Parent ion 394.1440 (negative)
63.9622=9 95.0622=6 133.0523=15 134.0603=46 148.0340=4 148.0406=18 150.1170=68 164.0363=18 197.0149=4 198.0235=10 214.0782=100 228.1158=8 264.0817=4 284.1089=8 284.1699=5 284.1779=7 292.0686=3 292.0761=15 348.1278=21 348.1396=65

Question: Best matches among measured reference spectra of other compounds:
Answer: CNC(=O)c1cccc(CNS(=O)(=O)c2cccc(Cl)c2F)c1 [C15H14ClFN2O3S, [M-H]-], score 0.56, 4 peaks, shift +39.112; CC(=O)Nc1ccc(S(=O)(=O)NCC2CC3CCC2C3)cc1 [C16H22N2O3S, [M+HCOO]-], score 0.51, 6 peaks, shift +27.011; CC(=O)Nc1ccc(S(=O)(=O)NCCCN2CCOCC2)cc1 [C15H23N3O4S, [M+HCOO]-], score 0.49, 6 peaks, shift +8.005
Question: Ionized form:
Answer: [M+HCOO]-
Question: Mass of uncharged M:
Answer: 349.1460
Question: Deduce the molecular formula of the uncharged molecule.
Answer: C17H23N3O3S
Question: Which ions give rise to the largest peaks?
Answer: 348.1396 C17H22N3O3S-, 292.0761 C13H14N3O3S-, 214.0782 C9H14N2O2S-, 150.1170 C9H14N2-, 134.0603 C8H8NO-
Question: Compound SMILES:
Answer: Cc1nc(S(=O)(=O)Cc2cccc(C(N)=O)c2)n(CC(C)C)c1C
Question: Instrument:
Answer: Bruker timsTOF Pro 2
Question: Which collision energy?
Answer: 40 eV
Question: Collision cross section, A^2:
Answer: 183.3
